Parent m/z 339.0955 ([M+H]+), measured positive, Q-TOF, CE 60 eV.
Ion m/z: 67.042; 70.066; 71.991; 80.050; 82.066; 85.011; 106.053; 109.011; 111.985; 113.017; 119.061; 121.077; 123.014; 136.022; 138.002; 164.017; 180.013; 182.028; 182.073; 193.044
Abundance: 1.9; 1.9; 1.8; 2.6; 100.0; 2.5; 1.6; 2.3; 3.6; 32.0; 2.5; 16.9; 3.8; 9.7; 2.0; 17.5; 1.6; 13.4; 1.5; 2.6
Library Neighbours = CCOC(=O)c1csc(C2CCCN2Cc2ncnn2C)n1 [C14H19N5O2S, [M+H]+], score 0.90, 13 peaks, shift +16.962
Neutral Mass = 338.0871
Formula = C14H18N4O2S2
Fragments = 182.028 C8H8NO2S+, 164.017 C8H6NOS+, 136.022 C7H6NS+, 113.017 C4H5N2S+, 82.066 C5H8N+
Smiles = C(C)OC(=O)c1csc(C2CCCN2Cc2nnc(C)s2)n1
Name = ethyl 2-{1-[(5-methyl-1,3,4-thiadiazol-2-yl)methyl]pyrrolidin-2-yl}-1,3-thiazole-4-carboxylate
